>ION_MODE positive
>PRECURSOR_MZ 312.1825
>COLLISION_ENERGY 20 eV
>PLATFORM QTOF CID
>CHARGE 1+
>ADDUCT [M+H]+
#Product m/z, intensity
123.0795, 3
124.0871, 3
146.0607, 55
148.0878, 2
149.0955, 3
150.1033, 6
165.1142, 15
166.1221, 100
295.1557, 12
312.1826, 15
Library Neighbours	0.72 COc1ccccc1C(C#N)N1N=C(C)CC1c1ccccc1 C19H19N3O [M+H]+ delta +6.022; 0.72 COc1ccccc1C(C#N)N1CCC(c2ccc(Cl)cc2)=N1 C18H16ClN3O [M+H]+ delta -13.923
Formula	C17H21N5O
Fragments	295.1557 C17H19N4O+; 165.1142 C8H13N4+; 150.1033 C8H12N3+; 146.0607 C9H8NO+; 124.0871 C6H10N3+
Smiles	COc1ccc(CNC2CCN(c3cnn(C)c3)C2)cc1C#N
